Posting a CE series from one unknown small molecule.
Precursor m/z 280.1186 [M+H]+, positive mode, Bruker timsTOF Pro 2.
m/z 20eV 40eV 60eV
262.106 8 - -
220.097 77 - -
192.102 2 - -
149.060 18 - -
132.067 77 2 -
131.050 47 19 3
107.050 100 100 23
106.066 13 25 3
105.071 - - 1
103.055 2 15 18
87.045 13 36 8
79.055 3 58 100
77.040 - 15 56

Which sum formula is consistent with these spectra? C14H17NO5. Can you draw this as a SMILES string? O=C(O)CC(NC(=O)C1COCCO1)c1ccccc1.
